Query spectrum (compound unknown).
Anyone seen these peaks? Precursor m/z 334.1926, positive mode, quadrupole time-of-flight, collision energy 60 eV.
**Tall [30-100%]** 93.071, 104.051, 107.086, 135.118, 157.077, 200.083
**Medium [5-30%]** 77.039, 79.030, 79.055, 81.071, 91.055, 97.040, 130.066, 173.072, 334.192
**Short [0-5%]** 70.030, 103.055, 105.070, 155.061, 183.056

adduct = [M+H]+
formula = C21H23N3O
smiles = O=C(NC12CC3CC(CC(C3)C1)C2)c1cnc(-c2ccccc2)nc1
name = N-(adamantan-1-yl)-2-phenylpyrimidine-5-carboxamide
